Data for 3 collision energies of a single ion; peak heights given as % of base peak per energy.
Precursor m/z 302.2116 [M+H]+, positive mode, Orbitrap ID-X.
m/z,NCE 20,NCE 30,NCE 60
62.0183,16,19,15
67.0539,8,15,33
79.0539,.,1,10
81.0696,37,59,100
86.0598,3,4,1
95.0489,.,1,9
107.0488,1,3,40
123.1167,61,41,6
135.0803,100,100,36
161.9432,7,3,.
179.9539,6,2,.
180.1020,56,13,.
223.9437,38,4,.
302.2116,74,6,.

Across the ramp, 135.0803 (C9H11O+) is the base peak at the low end and 81.0696 (C6H9+) at the high end.
- Exercise: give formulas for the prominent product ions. 180.1020 C10H14NO2+, 135.0803 C9H11O+, 123.1167 C9H15+, 107.0488 C7H7O+, 81.0696 C6H9+, 79.0539 C6H7+, 67.0539 C5H7+
- What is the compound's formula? C19H27NO2
- Enter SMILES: CCC(Oc1ccccc1)C(=O)NC(C)C1CC2CCC1C2
